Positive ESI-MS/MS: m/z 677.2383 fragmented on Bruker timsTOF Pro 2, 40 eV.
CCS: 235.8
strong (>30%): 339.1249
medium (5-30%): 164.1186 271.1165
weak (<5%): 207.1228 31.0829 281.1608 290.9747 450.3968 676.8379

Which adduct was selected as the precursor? [2M+H]+
Formula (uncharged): C13H18N6O3S
Connectivity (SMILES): Cc1cc(N2CCCC(NS(=O)(=O)c3c[nH]cn3)C2=O)n(C)n1
